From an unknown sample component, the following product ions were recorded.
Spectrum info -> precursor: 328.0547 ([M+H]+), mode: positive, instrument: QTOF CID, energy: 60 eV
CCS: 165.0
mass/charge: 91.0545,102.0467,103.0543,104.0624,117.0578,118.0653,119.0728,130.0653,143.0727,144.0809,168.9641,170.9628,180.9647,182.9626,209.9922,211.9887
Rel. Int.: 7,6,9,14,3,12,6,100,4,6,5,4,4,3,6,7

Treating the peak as [M+H]+ leaves a neutral of 328.0547 - 1.0073 = 327.0474 Da.
Elemental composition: C14H18BrNO3, +1.3 ppm, RDBE 6.
Fragment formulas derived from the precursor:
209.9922 C9H9BrN+, loss of C5H10O3
144.0809 C10H10N+, loss of C4H9BrO3
130.0653 C9H8N+, loss of C5H11BrO3
119.0728 C8H9N+, loss of C6H10BrO3
118.0653 C8H8N+, loss of C6H11BrO3
104.0624 C8H8+, loss of C6H11BrNO3
103.0543 C8H7+, loss of C6H12BrNO3
102.0467 C8H6+, loss of C6H13BrNO3
91.0545 C7H7+, loss of C7H12BrNO3; benzyl/tropylium
Everything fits CCC(C(=O)O)N1CCOC(c2ccccc2Br)C1, a C14H18BrNO3 molecule.
